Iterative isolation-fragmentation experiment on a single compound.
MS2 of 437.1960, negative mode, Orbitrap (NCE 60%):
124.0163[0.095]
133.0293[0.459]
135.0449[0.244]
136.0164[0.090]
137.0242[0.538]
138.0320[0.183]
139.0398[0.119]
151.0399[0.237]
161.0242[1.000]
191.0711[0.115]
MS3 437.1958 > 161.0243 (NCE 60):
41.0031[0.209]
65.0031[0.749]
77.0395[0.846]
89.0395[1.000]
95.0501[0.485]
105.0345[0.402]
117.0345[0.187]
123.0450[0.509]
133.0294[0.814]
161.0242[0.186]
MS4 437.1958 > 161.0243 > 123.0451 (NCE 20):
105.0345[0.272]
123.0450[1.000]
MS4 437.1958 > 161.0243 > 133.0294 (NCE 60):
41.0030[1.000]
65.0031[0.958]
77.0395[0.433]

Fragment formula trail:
C26H29O6- -(C17H24O3)-> C9H5O3- -(CO)-> C8H5O2-
Adduct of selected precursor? [M-H]-. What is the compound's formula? C26H30O6. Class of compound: Phenylpropanoids and polyketides > Flavonoids > Flavans. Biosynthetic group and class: Shikimates and Phenylpropanoids / Flavonoids / Flavanones. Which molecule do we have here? Kurarinone. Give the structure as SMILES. C=C(C)C(CC=C(C)C)Cc1c(O)cc(OC)c2c1OC(c1ccc(O)cc1O)CC2=O.
